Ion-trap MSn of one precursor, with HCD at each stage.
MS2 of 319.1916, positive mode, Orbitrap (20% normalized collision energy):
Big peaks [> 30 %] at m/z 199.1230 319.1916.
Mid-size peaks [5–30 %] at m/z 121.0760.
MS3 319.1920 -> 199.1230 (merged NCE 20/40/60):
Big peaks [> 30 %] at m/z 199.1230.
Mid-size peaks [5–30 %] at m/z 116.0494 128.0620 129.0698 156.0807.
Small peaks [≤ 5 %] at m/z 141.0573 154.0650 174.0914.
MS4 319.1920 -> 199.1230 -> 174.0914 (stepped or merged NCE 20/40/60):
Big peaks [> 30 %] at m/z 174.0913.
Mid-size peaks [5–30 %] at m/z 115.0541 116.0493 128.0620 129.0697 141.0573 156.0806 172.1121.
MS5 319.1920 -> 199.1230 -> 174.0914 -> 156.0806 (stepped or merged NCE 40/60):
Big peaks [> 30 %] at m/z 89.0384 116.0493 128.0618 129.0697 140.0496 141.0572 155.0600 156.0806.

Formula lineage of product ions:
C20H23N4+ -(C7H8N2)-> C13H15N2+
Q: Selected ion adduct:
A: [M+H]+
Q: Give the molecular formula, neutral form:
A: C20H22N4
Q: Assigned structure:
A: Cc1ccc2cc(C)c(N3CCN(c4ccccn4)CC3)nc2c1
